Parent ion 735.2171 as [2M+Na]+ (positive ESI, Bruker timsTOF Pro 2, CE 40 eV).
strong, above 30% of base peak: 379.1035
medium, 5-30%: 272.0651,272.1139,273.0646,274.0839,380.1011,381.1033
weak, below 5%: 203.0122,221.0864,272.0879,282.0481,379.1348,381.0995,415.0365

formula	C14H20N4O5S
fragments	203.0122 C6H7N2O4S+
smiles	Cn1cc(S(=O)(=O)N2CCCC2C(=O)NC2CC2)c(=O)n(C)c1=O
